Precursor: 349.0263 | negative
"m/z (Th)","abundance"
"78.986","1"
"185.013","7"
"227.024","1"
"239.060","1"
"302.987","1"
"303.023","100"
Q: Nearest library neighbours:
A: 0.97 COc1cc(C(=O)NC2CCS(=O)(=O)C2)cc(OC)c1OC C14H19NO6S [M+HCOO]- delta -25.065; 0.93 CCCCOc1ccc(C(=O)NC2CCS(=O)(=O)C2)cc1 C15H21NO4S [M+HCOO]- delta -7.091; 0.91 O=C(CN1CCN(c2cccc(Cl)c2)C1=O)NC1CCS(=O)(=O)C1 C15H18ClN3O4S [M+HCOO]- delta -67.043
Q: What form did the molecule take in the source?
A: [M+HCOO]-
Q: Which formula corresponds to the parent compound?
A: C11H13ClN2O4S
Q: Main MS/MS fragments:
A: 303.023 C11H12ClN2O4S-
Q: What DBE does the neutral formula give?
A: 6
Q: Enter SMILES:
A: COc1ncc(C(=O)NC2CCS(=O)(=O)C2)cc1Cl
Q: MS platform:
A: Orbitrap ID-X
Q: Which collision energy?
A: NCE 20%
